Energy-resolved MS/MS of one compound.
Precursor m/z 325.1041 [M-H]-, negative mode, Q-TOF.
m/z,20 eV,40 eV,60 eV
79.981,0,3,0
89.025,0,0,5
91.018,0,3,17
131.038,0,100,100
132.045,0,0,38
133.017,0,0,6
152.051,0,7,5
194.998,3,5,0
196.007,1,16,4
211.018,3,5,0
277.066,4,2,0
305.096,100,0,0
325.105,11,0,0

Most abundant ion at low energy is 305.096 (C15H17N2O3S-); at high energy it is 131.038 (C8H5NO-).
FRAGMENTS: 305.096 C15H17N2O3S-, 196.007 C8H6NO3S-, 132.045 C8H6NO-, 131.038 C8H5NO-
FORMULA: C15H19FN2O3S
SMILES: CC(=O)Nc1cc(S(=O)(=O)NC2CC2C2CCC2)ccc1F
